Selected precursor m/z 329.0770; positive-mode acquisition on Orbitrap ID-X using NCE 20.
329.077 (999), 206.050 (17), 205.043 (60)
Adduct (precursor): [M+H]+. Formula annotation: C17H16N2OS2. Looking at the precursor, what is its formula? C17H17N2OS2+. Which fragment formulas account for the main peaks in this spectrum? 205.043 C10H9N2OS+. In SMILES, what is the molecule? c1cc(SCC(=O)Nc2ccc3nc(C)sc3c2)ccc1C.
